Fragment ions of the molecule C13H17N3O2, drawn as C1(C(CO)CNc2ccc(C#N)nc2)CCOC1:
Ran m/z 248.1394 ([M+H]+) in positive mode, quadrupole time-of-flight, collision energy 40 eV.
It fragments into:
+++ above 30% of base peak at m/z 132.056 [C7H6N3+].
++ 5-30% at m/z 103.030 [C6H3N2+] 184.087 [C11H10N3+] 120.056 [C6H6N3+] 105.045 [C6H5N2+] 170.072 [C10H8N3+] 172.087 [C10H10N3+] 182.072 [C11H8N3+] 79.055 [C6H7+] 93.045 [C5H5N2+] 130.040 [C7H4N3+] 146.072 [C8H8N3+].
